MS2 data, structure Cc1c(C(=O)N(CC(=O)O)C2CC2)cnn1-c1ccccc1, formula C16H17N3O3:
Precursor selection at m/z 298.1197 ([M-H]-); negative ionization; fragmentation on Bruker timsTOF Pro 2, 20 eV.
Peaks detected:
s [>30%]: 157.077 [C10H9N2-],254.130 [C15H16N3O-],298.120 [C16H16N3O3-] | m [5-30%]: 137.072,161.072 [C9H9N2O-],197.108,214.098 [C12H12N3O-] | w [<5%]: 114.057 [C5H8NO2-],183.055 [C11H7N2O-],189.104,199.088 [C12H11N2O-],210.068 [C12H8N3O-],211.074,226.099 [C13H12N3O-],239.106
CCS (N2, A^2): 173.8
